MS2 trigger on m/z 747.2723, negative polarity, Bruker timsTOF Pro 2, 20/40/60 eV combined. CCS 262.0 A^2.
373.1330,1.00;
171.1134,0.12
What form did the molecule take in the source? [2M-H]-. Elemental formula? C18H22N4O3S. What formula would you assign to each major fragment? 171.1134 C8H15N2O2-. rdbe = 10. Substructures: carboxylic acid, amide, tertiary amine, pyridine, thiazole. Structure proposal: CCN(CC(=O)O)C1CC(NC(=O)Cc2csc(-c3cccnc3)n2)C1.
